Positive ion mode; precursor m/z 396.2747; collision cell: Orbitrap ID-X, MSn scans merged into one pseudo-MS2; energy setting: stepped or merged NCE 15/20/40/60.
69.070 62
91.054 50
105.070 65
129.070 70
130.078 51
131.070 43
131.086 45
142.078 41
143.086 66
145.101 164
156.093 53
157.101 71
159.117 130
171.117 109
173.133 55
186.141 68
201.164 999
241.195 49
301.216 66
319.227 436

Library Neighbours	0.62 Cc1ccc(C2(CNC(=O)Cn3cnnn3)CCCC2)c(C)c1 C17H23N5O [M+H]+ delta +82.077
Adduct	[M+NH4]+
Formula	C22H34O5
Fragments	319.227 C20H31O3+; 201.164 C15H21+; 145.101 C11H13+
Np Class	Terpenoids; Diterpenoids
Groups	carboxylic acid, ester
Smiles	CC(=O)OCC1=CCC2C(C)(C)CCCC2(C)C12CCC(C)(CC(=O)O)O2
Name	17-Acetoxygrindelic acid
Reported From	Grindelia hirsutula, Grindelia camporum, Grindelia stricta and 3 more
